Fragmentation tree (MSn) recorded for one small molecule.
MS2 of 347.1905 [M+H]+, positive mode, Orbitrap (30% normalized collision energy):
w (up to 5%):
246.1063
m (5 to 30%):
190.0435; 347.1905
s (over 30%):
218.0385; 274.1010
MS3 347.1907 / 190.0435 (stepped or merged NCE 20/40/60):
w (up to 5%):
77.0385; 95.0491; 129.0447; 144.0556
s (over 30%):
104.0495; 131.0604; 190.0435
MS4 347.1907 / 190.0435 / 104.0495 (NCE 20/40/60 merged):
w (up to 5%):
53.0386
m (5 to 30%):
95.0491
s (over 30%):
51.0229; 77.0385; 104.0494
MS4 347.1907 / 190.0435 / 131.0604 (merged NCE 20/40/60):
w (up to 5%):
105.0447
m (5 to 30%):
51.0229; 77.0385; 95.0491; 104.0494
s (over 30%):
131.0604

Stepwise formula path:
C18H27N4OS+, minus C9H19NO gives C9H8N3S+, minus CHNS gives C8H7N2+
FORMULA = C18H26N4OS
SMILES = CCCCNc1nc(SCC(=O)NC(C)CC)nc2ccccc12
